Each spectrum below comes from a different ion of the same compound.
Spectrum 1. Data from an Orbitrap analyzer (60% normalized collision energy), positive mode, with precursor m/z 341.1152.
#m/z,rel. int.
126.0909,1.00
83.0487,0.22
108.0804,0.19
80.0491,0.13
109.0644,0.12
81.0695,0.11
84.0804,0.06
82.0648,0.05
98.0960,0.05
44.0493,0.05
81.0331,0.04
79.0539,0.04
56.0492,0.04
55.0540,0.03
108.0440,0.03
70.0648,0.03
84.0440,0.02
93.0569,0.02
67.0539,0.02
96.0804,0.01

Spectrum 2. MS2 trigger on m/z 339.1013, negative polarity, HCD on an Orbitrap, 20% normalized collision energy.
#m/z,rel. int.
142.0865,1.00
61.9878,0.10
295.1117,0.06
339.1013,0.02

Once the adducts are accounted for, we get 340.1079 from 341.1152 as [M+H]+; 340.1086 from 339.1013 as [M-H]-.
1. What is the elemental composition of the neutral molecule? C15H20N2O5S
2. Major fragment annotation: from the [M+H]+ precursor, 126.0909 C7H12NO+, 109.0644 C7H9O+, 108.0804 C7H10N+, 83.0487 C5H7O+, 80.0491 C5H6N+
3. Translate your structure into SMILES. CS(=O)(=O)c1ccc(NC(=O)N2CCCC(CC(=O)O)C2)cc1
